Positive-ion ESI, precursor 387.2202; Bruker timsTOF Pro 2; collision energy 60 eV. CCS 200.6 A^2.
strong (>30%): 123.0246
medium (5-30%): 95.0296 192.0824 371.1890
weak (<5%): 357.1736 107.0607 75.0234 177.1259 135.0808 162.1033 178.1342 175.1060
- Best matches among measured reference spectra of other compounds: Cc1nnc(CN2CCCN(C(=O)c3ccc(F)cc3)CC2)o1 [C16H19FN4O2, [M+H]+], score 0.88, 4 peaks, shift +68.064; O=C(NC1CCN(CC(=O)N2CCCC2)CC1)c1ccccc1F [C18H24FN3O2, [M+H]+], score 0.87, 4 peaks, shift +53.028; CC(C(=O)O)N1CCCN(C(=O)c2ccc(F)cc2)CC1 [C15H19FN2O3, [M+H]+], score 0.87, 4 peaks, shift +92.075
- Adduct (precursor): [M+H]+
- Candidate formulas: C21H27FN4O2 (+2.9 ppm), C16H34O10 (-5.9 ppm), C23H30O5 (+9.3 ppm); 65 CHNOPSFCl formulas within 10 ppm
- Top-ranked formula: C21H27FN4O2
- Give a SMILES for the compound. CC(C)(C)c1nc(COC)cc(N2CCN(C(=O)c3ccc(F)cc3)CC2)n1
